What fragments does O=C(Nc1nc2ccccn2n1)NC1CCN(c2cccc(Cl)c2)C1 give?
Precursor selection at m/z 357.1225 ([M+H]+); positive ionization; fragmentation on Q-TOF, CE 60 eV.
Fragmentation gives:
m/e: 93.0458 111.0008 119.0248 120.0326 133.0518 135.0673 138.0116 161.0466 180.0586
rel_int: 4 5 3 2 2 7 7 100 9
ann: - [C6H4Cl+] - - - [C6H7N4+] [C7H5ClN+] [C7H5N4O+] [C10H11ClN+]
